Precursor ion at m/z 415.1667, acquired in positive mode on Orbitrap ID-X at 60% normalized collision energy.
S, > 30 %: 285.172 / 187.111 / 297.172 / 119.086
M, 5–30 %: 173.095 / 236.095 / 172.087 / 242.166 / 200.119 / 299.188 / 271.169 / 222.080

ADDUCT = [M+H]+
FORMULA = C19H28Cl2N4O2
SMILES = Cn1c(CCCCCCC(=O)NO)nc2cc(N(CCCl)CCCl)ccc21
NAME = Tinostamustine
